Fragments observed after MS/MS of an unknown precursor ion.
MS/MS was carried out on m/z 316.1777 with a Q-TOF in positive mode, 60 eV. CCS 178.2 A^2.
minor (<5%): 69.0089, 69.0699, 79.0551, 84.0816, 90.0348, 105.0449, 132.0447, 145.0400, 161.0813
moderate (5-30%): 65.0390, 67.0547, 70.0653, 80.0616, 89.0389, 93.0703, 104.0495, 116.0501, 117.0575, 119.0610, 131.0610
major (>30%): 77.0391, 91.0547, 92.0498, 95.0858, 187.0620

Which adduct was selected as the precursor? [M+H]+. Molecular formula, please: C16H21N5O2. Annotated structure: CC1(CNC(=O)Nc2cnn(-c3ccccc3)n2)CCCCO1.
